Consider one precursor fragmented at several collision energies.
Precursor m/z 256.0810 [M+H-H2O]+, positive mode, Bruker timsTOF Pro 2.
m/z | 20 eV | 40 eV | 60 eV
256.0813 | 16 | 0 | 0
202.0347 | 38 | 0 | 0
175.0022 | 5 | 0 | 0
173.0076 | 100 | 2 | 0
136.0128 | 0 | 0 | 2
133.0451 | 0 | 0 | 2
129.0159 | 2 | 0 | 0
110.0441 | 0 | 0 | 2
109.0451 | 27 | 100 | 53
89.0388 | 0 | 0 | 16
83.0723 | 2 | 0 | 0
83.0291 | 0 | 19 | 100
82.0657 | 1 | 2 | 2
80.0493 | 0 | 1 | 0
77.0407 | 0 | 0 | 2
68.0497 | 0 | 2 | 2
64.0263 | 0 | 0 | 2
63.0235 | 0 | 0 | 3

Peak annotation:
202.0347 C8H9FNO2S+; 173.0076 C7H6FO2S+; 109.0451 C7H6F+; 89.0388 C7H5+
Which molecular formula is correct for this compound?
C12H16FNO3S
Annotation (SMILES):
Cc1cc(F)ccc1S(=O)(=O)N1CCC(O)CC1
Which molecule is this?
1-(4-fluoro-2-methylbenzenesulfonyl)piperidin-4-ol
